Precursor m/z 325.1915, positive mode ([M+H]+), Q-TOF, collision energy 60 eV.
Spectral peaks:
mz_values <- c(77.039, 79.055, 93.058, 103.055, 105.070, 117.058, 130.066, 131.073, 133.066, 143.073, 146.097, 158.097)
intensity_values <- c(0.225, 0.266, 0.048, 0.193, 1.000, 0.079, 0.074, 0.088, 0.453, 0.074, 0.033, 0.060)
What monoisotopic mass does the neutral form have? 324.1838
Formula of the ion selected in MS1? C20H25N2O2+
Annotate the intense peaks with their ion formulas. 133.066 C9H9O+; 105.070 C8H9+; 79.055 C6H7+
Formula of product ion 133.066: C9H9O+
Neutral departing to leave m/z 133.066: C11H16N2O
Diagnostic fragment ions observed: 77.039 = phenyl
Chemical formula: C20H24N2O2
Total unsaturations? 10
Detected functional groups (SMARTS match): amide, alcohol, benzene ring, pyridine, piperidine
SMILES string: Cc1ccc(C(=O)N2CCC(O)(Cc3ccccn3)CC2)cc1C
Name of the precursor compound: 1-(3,4-dimethylbenzoyl)-4-[(pyridin-2-yl)methyl]piperidin-4-ol
